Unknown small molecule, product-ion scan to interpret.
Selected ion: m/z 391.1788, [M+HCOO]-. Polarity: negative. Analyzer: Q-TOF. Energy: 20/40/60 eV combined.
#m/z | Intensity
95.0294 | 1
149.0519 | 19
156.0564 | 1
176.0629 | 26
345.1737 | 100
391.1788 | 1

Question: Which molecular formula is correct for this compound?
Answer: C18H23FN4O2
Question: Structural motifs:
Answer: urea, benzene ring, pyrazole, aryl fluoride
Question: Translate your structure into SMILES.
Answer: c1cccc(F)c1-n1cc(NC(=O)NC2CC(C)(C)OC2(C)C)cn1
